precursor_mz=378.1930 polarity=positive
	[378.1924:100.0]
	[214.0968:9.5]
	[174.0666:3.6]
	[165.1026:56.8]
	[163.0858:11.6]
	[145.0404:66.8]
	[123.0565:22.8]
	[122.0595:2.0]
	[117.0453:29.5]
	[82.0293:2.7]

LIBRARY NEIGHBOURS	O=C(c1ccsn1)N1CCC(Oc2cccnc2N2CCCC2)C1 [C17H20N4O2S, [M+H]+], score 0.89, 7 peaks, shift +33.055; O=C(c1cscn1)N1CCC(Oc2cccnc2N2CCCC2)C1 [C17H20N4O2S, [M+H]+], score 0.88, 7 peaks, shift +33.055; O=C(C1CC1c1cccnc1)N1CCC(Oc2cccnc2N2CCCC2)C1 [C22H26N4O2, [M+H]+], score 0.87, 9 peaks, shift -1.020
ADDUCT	[M+H]+
NEUTRAL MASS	377.1852
FORMULA	C21H23N5O2
SMILES	c1ncc2cc(C(=O)N3CCC(Oc4cccnc4N4CCCC4)C3)ccn12
INSTRUMENT	Bruker timsTOF Pro 2
COLLISION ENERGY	20/40/60 eV combined
CCS	188.6
